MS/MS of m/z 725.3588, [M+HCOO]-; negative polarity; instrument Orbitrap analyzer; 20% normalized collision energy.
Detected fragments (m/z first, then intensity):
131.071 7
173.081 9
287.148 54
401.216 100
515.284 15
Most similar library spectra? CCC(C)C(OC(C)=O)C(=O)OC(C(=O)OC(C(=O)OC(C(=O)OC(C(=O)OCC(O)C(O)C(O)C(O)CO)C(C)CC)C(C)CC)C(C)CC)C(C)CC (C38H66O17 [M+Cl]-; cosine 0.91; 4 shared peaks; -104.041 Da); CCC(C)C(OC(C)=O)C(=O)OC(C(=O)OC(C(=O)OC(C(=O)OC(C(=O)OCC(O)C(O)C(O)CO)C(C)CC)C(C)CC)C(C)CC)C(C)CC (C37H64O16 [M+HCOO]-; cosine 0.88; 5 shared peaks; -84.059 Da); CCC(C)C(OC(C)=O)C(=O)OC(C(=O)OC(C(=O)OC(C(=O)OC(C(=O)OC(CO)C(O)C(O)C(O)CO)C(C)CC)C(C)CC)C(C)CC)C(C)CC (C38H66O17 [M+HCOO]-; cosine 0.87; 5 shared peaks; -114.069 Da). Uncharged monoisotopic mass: 680.3619. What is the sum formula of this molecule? C32H56O15. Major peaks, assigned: 515.284 C26H43O10-; 401.216 C20H33O8-; 287.148 C14H23O6-; 173.081 C8H13O4-; 131.071 C6H11O3-. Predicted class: Depsipeptides. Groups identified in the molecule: ester, alcohol. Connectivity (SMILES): CCC(C)C(OC(C)=O)C(=O)OC(C(=O)OC(C(=O)OC(C(=O)OCC(O)C(O)C(O)C(O)CO)C(C)CC)C(C)CC)C(C)CC.
